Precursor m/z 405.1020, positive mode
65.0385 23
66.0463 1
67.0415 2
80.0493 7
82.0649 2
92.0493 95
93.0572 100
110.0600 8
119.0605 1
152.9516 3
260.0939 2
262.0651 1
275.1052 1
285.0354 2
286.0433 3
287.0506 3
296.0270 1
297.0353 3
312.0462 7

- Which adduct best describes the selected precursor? [M+H]+
- Molecular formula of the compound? C21H14ClFN6
- Tentative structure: N#Cc1cnc2cnc(NCc3cccnc3)cc2c1Nc1ccc(F)c(Cl)c1
- Name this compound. Tpl2 Kinase Inhibitor
- Instrument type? Orbitrap ID-X
- Energy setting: 60% (normalized)
